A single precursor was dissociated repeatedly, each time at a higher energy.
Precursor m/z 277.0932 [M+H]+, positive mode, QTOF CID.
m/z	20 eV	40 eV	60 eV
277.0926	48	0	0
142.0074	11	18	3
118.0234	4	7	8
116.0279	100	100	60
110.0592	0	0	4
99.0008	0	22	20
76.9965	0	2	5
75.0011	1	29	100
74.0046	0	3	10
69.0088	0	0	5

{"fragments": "142.0074 C4H4N3OS+; 116.0279 C3H6N3S+; 99.0008 C3H3N2S+", "formula": "C10H14F2N4OS", "smiles": "Cc1nnc(NC(=O)NCCC2CC(F)(F)C2)s1"}
